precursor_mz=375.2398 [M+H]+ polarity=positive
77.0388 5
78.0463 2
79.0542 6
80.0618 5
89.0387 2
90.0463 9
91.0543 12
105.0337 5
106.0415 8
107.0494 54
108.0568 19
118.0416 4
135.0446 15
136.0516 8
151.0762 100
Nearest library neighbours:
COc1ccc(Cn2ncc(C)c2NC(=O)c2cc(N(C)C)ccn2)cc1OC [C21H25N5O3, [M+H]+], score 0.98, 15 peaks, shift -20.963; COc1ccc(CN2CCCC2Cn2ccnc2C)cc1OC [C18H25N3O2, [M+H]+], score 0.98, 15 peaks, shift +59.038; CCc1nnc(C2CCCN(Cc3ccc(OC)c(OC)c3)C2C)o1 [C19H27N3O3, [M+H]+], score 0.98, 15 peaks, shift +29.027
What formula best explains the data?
C20H30N4O3
Which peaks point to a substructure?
107.0494 = hydroxybenzyl, 91.0543 = benzyl/tropylium, 77.0388 = phenyl
Compound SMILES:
COc1ccc(CN2CCN(Cc3noc(C(C)(C)C)n3)CC2)cc1OC
MS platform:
Bruker timsTOF Pro 2
Energy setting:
60 eV
CCS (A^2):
200.9
